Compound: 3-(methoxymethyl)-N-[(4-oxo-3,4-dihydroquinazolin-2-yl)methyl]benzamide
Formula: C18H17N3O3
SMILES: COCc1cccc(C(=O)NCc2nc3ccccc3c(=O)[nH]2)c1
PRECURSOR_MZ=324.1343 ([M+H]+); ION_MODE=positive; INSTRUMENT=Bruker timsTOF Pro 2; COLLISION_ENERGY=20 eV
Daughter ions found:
Dominant (over 30%): [149.0603 324.1347]
Intermediate (5 to 30%): [292.1087 274.0978]
Minor (up to 5%): [306.1236 263.0816]
Ion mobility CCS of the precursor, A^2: 181.1
